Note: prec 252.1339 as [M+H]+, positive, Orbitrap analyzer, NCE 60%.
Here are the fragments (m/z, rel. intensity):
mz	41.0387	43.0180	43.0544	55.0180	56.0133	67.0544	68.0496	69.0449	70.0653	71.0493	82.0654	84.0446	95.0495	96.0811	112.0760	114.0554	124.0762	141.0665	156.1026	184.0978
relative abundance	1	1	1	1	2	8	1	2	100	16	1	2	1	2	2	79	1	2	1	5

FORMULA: C12H17N3O3
SMILES: O=C(O)CC1CCCN1C(=O)CCn1ccnc1
